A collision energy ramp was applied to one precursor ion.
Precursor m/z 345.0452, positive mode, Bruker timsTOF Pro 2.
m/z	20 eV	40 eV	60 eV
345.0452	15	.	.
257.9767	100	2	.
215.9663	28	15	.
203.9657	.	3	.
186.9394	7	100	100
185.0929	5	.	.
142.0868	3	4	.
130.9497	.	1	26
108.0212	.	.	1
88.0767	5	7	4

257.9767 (C9H9BrNO3+) dominates at low energy and 186.9394 (C6H4BrO2+) at high energy.
Question: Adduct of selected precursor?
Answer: [M+H]+
Question: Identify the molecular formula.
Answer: C13H17BrN2O4
Question: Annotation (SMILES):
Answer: C(CC(=O)N1CCOCC1)NC(=O)c1oc(Br)cc1C
Question: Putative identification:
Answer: 5-bromo-3-methyl-N-[3-(morpholin-4-yl)-3-oxopropyl]furan-2-carboxamide
